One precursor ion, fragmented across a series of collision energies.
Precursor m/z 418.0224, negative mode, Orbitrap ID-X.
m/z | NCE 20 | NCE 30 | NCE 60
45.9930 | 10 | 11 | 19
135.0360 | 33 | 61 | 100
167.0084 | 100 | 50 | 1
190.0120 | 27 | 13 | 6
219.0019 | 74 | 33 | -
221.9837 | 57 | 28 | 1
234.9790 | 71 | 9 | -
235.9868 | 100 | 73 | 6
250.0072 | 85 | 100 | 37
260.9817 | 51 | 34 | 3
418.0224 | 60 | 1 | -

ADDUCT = [M-H]-
FRAGMENTS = 190.0120 C7H3F3NO2-; 167.0084 C7H4FN2S-; 45.9930 NO2-
FORMULA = C14H9F4N5O4S
SMILES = O=[N+]([O-])c1cc(C(F)(F)F)cc([N+](=O)[O-])c1NNC(=S)Nc1ccc(F)cc1
